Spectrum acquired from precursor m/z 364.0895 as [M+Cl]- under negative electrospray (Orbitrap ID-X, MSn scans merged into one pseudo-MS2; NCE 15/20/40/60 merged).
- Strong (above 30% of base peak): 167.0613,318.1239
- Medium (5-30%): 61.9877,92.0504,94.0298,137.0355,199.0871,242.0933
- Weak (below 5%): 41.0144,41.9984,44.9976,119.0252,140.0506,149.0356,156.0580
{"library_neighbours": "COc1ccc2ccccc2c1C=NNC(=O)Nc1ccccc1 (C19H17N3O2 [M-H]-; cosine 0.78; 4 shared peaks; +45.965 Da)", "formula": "C17H19N3O2S", "smiles": "c1(CCNC(=O)c2ccc(OC3CCSC3)nc2)ccncc1"}
